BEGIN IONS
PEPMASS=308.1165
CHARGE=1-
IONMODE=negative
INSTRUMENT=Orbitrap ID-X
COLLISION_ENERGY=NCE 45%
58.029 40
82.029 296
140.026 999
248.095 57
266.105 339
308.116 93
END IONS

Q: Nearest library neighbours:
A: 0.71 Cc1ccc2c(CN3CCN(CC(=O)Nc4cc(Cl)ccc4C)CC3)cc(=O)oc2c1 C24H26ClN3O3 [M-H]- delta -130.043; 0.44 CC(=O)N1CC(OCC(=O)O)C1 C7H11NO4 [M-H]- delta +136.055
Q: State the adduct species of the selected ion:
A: [M-H]-
Q: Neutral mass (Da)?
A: 309.1244
Q: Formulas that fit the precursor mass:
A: C10H21Cl2N7 (+0.7 ppm), C15H20ClN3O2 (-2.0 ppm), C9H20F4N3O2P (+2.7 ppm); 16 CHNOPSFCl formulas within 5 ppm
Q: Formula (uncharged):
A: C15H20ClN3O2
Q: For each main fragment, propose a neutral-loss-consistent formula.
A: 266.105 C13H17ClN3O-; 248.095 C13H15ClN3-; 82.029 C4H4NO-; 58.029 C2H4NO-
Q: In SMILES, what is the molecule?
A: c1(NC(=O)CN2CCN(C(C)=O)CC2)cc(Cl)ccc1C
